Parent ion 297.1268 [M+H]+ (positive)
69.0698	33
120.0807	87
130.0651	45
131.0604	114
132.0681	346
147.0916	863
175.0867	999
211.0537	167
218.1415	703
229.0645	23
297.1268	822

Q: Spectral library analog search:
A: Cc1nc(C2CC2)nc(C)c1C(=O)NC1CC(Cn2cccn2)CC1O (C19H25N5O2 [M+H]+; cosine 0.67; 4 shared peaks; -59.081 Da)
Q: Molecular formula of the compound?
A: C14H20N2O3S
Q: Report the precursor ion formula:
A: C14H21N2O3S+
Q: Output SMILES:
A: Cc1cccc(C2=NC(C(C)C)CO2)c1NS(C)(=O)=O
Q: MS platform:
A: Orbitrap ID-X
Q: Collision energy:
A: stepped or merged NCE 20/30/60
